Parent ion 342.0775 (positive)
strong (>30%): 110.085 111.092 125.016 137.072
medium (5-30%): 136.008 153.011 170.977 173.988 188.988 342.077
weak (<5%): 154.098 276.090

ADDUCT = [M+H]+
CANDIDATE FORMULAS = C7H16F4N5O2PS (+1.1 ppm), C15H17Cl2N3O2 (+1.3 ppm), C11H18ClFN3O4P (-1.5 ppm), C11H10ClF2N9 (-4.0 ppm), C11H17FNO8P (+7.7 ppm); 99 CHNOPSFCl formulas within 10 ppm
FORMULA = C15H17Cl2N3O2
FRAGMENTS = 137.072 C7H9N2O+, 125.016 C7H6Cl+, 111.092 C6H11N2+
GROUPS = amide, alcohol, benzene ring, pyrazole, aryl chloride
SMILES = Cc1nn(C)c(C)c1C(=O)NC(CO)c1c(Cl)cccc1Cl
INSTRUMENT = Bruker timsTOF Pro 2
COLLISION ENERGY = 40 eV
CCS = 179.4
